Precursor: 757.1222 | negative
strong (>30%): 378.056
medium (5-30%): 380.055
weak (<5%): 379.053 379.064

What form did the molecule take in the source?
[2M-H]-
Predicted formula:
C14H16F3N3O2S2
Peak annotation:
378.056 C14H15F3N3O2S2-
MS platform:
Bruker timsTOF Pro 2
Energy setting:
40 eV
CCS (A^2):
257.9
